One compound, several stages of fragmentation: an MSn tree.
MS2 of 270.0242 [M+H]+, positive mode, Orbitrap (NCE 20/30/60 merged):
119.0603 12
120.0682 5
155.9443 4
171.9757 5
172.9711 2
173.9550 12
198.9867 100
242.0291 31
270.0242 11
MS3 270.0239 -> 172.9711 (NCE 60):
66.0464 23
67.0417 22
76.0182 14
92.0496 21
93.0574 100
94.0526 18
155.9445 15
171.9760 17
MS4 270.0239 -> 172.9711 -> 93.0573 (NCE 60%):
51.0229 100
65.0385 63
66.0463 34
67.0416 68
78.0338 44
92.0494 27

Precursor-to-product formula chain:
C10H13BrN3O+ -(C5H7NO)-> C5H6BrN2+
Q: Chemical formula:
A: C10H12BrN3O
Q: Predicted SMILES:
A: CC1C(=O)NCCN1c1ccc(Br)cn1
